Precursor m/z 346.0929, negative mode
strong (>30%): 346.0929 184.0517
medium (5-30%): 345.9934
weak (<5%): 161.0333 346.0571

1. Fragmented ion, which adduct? [M-H]-
2. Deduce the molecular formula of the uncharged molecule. C16H12F3N5O
3. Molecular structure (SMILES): Cc1nc(C(=O)Nc2cccc(-c3ccn[nH]3)c2)cc(C(F)(F)F)n1
4. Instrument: Orbitrap ID-X
5. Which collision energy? NCE 20%
